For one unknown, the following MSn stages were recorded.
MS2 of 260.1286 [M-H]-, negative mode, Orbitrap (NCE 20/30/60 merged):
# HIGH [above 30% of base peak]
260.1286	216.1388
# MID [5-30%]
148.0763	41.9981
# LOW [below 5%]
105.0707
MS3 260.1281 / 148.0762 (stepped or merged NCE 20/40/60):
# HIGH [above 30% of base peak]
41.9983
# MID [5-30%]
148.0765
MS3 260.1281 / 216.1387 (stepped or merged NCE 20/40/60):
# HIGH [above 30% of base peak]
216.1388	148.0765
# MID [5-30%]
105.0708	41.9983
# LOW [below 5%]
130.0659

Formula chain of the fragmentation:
C15H18NO3-, minus C6H8O2 gives C9H10NO-
C15H18NO3-, minus CO2 gives C14H18NO-
Formula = C15H19NO3
Smiles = Cc1cc(C)cc(C(=O)N2CCCC(C(=O)O)C2)c1
Name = 1-(3,5-dimethylbenzoyl)piperidine-3-carboxylic acid
